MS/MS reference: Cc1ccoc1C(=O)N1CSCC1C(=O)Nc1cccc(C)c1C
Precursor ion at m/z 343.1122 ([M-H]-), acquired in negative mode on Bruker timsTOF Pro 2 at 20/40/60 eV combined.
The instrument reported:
strong (>30%): 206.064 343.113
medium (5-30%): 81.034 84.975 120.083 150.056 297.125
weak (<5%): 228.102
Collision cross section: 190.8
